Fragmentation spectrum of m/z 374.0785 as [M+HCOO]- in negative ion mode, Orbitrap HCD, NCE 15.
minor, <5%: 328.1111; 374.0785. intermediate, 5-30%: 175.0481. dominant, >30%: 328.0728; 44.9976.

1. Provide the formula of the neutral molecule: C14H14F3N3OS
2. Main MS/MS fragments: 328.0728 C14H13F3N3OS-; 175.0481 C7H6F3N2-
3. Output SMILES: O=C(NCCn1nc(C(F)(F)F)cc1C1CC1)c1ccsc1
